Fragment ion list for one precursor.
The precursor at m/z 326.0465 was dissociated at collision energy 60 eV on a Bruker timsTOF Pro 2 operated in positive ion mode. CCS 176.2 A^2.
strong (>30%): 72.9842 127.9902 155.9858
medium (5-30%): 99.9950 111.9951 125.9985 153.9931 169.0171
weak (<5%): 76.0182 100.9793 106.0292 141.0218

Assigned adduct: [M+H]+. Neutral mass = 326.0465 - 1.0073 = 325.0392 Da.
Formula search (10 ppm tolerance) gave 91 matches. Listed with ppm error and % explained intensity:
C7H13Cl2N9S +0.2 ppm, 100%
C14H13Cl2N3O2 +2.3 ppm, 100%
C9H15N3O6S2 -3.1 ppm, 100%
C13H7N7O2S +3.2 ppm, 100%
Explained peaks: C14H13Cl2N3O2 ties C7H13Cl2N9S. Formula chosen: C14H13Cl2N3O2 (+2.3 ppm, RDBE 9).
Peak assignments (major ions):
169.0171 C7H6ClN2O+, loss of C7H8ClNO
155.9858 C6H3ClNO2+, loss of C8H11ClN2
127.9902 C5H3ClNO+, loss of C9H11ClN2O
125.9985 C5H3ClN2+, loss of C9H11ClNO2
111.9951 C5H3ClN+, loss of C9H11ClN2O2
106.0292 C6H4NO+, loss of C8H10Cl2N2O
99.9950 C4H3ClN+, loss of C10H11ClN2O2
76.0182 C5H2N+, loss of C9H12Cl2N2O2
Parts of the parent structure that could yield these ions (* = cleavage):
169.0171 *C(=O)N(C)c1ccc(Cl)cn1
155.9858 *Oc1ncc(C(*)=O)cc1Cl
127.9902 *Oc1ncc(*)cc1Cl
125.9985 *N(*)c1ccc(Cl)cn1
Which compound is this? 5-chloro-N-(5-chloropyridin-2-yl)-6-ethoxy-N-methylpyridine-3-carboxamide, C14H13Cl2N3O2, SMILES c1(N(C)C(=O)c2cnc(OCC)c(Cl)c2)ccc(Cl)cn1.
